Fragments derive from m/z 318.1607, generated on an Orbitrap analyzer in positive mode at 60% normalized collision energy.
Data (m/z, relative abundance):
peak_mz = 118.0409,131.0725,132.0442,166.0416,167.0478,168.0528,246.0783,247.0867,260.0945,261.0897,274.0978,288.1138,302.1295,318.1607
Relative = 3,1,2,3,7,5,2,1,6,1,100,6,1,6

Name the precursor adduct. [M]+. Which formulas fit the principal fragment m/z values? 288.1138 C18H14N3O+; 274.0978 C17H12N3O+; 260.0945 C17H12N2O+. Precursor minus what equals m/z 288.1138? C2H6. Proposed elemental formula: C20H20N3O+. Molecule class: Phenoxazines. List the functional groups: aniline nitrogen; benzene ring. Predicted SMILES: c1ccc2c(c1)c(N)cc1oc3cc(=[N+](CC)CC)ccc-3nc12. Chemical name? nile blue(1+).
